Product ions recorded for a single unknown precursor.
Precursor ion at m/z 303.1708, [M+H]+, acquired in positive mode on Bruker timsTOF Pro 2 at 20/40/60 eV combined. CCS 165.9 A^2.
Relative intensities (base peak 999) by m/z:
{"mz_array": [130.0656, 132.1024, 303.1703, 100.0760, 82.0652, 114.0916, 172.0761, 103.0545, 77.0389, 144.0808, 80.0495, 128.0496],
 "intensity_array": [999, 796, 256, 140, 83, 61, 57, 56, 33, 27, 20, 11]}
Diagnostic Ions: 77.0389 = phenyl
Formula: C17H22N2O3
Rdbe: 8
Smiles: C(O)C1CC(OC)CN1C(=O)CCc1ccc2[nH]ccc2c1
